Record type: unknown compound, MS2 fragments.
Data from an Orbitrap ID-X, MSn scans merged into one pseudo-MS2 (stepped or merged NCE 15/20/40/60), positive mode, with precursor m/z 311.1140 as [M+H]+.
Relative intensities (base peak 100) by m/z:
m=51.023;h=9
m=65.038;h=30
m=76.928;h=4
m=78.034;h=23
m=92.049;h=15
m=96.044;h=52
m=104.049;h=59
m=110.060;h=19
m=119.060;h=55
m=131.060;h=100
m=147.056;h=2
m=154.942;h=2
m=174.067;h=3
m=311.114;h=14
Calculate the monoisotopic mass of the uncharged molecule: 310.1066. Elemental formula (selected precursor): C16H15N4O3+. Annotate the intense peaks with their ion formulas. 131.060 C8H7N2+, 119.060 C7H7N2+, 104.049 C7H6N+, 96.044 C5H6NO+, 65.038 C5H5+. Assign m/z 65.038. C5H5+. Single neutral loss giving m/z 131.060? C8H8N2O3. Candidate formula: C16H14N4O3. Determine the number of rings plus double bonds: 12. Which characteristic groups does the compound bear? urea; benzene ring; pyridine; pyrazole. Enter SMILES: O=C(NCc1cnn2ccccc12)Nc1ccc2c(c1)OCO2.
